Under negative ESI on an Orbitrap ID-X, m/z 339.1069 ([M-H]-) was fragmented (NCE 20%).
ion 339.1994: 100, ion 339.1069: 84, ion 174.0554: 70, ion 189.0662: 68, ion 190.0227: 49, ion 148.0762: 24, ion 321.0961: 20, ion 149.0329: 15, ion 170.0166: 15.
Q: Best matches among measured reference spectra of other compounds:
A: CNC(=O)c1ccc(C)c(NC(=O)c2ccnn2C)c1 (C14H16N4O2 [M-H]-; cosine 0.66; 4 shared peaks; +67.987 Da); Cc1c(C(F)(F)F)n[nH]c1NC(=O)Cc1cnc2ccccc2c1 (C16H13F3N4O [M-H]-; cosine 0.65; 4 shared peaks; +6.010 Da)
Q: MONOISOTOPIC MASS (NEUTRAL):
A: 340.1147
Q: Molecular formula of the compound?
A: C15H15F3N4O2
Q: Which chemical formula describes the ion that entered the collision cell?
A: C15H14F3N4O2-
Q: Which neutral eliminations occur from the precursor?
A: H2O (water) to 321.0961
Q: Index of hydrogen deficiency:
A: 9
Q: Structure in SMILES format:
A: O=C(Nc1cnn(CC(F)(F)F)c1)NC1c2ccccc2CC1O
